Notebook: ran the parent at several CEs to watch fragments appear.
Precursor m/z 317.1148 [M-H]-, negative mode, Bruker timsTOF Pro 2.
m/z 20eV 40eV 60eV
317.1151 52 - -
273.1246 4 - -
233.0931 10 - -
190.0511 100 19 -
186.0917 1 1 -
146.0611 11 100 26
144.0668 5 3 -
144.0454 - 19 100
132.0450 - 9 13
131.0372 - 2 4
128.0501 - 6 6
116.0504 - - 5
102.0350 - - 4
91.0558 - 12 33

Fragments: 146.0611 C9H8NO-, 144.0454 C9H6NO-, 132.0450 C8H6NO-, 91.0558 C7H7-
Formula: C16H18N2O5
Smiles: O=C(O)CC1CN(C(=O)CN2Cc3ccccc3C2=O)CCO1
